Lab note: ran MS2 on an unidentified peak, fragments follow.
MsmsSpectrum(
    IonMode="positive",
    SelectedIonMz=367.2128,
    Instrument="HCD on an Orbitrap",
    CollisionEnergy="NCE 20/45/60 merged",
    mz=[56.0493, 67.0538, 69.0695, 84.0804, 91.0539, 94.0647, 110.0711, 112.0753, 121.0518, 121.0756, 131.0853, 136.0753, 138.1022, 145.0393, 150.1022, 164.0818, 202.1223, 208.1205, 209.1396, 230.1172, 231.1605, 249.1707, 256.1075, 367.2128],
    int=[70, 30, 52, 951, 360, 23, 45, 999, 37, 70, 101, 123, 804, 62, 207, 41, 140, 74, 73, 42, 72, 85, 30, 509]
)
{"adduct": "[M+H]+", "diagnostic_ions": "91.0539 = benzyl/tropylium, 84.0804 = tetrahydropyridinium (piperidine type)", "formula": "C21H26N4O2", "smiles": "Cn1nc2c(c1NC(=O)C1CCCN(C(=O)Cc3ccccc3)C1)CCC2"}
